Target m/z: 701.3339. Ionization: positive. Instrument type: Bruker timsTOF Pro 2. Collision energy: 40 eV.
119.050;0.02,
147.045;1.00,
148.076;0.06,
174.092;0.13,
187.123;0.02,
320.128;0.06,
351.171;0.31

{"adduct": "[2M+H]+", "formula": "C21H22N2O3", "fragments": "351.171 C21H23N2O3+; 320.128 C20H18NO3+; 174.092 C11H12NO+; 148.076 C9H10NO+; 147.045 C9H7O2+", "smiles": "CNC(=O)c1ccc(CN(C(=O)c2ccc3c(c2)COC3)C2CC2)cc1"}
